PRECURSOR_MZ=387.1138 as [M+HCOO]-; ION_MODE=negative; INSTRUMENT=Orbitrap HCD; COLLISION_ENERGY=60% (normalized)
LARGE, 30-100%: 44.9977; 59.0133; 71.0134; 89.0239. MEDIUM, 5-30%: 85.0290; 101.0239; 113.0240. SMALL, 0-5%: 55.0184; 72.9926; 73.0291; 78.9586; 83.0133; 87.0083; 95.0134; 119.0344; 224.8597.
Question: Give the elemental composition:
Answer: C12H22O11
Question: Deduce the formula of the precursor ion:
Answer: C13H23O13-
Question: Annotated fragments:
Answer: 119.0344 C4H7O4-, 113.0240 C5H5O3-, 101.0239 C4H5O3-, 89.0239 C3H5O3-, 85.0290 C4H5O2-, 71.0134 C3H3O2-, 59.0133 C2H3O2-, 44.9977 CHO2-
Question: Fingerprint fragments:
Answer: 113.0240 = hexuronic-acid or hexose ring fragment; 59.0133 = acetate or sugar cross-ring ion
Question: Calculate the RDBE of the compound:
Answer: 2
Question: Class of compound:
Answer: Carbohydrates and carbohydrate conjugates
Question: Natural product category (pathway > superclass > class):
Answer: Carbohydrates / Saccharides / Disaccharides
Question: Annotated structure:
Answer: C1(CO)OC(OC2OC(CO)C(O)C(O)C2O)C(O)C(O)C1O
Question: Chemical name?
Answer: trehalose
Question: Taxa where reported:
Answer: Caenorhabditis elegans, Streptomyces coelicolor, Streptomyces albidoflavus and 4 more
